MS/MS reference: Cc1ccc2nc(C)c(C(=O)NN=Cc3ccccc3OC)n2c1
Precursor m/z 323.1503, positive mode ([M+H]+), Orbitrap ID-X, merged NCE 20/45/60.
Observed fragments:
93.0570	6	C6H7N+
110.0597	23
133.0757	8	C8H9N2+
145.0757	8	C9H9N2+
146.0836	16	C9H10N2+
147.0914	77	C9H11N2+
172.0867	9	C10H10N3+
173.0709	4	C10H9N2O+
188.0817	20	C10H10N3O+
189.0894	8	C10H11N3O+
190.0973	11	C10H12N3O+
323.1500	100	C18H19N4O2+
